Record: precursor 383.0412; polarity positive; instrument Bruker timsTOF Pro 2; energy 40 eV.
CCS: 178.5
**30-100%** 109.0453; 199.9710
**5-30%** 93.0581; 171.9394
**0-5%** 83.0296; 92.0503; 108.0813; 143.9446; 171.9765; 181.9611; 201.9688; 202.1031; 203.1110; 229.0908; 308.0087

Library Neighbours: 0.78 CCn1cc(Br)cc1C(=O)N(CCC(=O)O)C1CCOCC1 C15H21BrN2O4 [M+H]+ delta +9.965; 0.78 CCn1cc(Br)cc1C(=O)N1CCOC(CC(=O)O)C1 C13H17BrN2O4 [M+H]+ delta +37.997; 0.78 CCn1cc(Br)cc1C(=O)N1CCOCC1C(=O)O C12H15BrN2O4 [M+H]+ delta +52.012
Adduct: [M+H]+
Formula: C16H16BrFN2O3
Precursor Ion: C16H17BrFN2O3+
Smiles: CCn1cc(Br)cc1C(=O)N(CC(=O)O)Cc1ccc(F)cc1
Name: 2-[1-(4-bromo-1-ethyl-1H-pyrrol-2-yl)-N-[(4-fluorophenyl)methyl]formamido]acetic acid
